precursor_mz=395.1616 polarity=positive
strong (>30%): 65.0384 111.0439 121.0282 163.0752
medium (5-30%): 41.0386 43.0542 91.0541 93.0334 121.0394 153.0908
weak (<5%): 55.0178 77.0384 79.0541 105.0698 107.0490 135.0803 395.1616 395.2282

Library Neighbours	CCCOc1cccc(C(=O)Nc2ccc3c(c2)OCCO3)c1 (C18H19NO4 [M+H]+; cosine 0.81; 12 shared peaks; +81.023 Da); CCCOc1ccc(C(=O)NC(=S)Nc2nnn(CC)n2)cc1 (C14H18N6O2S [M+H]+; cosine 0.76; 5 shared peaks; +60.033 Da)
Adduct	[M+H]+
Formula	C22H22N2O5
Fragments	163.0752 C10H11O2+; 135.0803 C9H11O+; 121.0282 C7H5O2+; 93.0334 C6H5O+; 91.0541 C7H7+; 65.0384 C5H5+; 43.0542 C3H7+; 41.0386 C3H5+
Rdbe	13
Smiles	C(=O)(Nc1ccc(OC)c(NC(=O)c2cccc(OCCC)c2)c1)c1ccco1
Instrument	Orbitrap ID-X, MSn scans merged into one pseudo-MS2
Collision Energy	merged NCE 20/30/40/60
